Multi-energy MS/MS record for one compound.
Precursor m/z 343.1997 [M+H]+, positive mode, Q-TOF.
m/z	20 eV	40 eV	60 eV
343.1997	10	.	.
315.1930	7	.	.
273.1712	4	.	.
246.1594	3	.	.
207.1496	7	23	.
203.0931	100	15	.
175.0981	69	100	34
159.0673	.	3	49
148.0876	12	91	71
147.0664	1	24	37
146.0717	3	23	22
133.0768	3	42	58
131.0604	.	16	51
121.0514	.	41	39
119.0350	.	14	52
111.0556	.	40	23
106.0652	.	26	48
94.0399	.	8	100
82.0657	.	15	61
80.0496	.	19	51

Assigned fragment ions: 207.1496 C12H19N2O+, 133.0768 C8H9N2+, 131.0604 C8H7N2+, 111.0556 C5H7N2O+, 106.0652 C7H8N+, 82.0657 C5H8N+, 80.0496 C5H6N+
What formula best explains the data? C16H22N8O
Exam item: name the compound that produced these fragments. N-(2-cyano-2-methylethyl)-N-ethyl-1-{[1,2,3,4]tetrazolo[1,5-a]pyrazin-5-yl}piperidine-4-carboxamide
Deduced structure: CCN(CC(C)C#N)C(=O)C1CCN(c2cncc3nnnn23)CC1
